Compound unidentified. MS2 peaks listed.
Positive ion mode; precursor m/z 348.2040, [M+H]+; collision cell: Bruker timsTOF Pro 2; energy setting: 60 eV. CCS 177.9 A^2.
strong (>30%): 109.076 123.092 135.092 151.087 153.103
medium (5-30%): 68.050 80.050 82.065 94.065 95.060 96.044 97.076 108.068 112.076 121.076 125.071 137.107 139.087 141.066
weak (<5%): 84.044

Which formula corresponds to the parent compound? C17H25N5O3. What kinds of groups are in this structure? tertiary amine, morpholine, pyrazole, pyrimidine. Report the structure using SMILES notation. C1COC(Cn2nc(C)cc2C)CN1Cc1cc(=O)n(C)c(=O)n1C.
